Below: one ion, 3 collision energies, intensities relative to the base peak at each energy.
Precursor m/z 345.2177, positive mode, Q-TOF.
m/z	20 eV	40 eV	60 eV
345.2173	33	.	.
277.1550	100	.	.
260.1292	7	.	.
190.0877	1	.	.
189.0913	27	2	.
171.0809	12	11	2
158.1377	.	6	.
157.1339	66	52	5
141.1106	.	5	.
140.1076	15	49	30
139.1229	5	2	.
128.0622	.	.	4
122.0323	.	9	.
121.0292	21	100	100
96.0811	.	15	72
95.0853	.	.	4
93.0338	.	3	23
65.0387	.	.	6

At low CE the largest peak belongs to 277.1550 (C15H21N2O3+); by high CE, 121.0292 (C7H5O2+) is largest.
Note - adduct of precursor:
[M+H]+
Label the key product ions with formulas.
277.1550 C15H21N2O3+, 189.0913 C12H13O2+, 171.0809 C12H11O+, 157.1339 C8H17N2O+, 140.1076 C8H14NO+, 121.0292 C7H5O2+, 96.0811 C6H10N+, 93.0338 C6H5O+
Empirical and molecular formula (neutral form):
C20H28N2O3
Compound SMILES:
NC(=O)CCC1CCCN(C(=O)c2ccccc2OC2CCCC2)C1
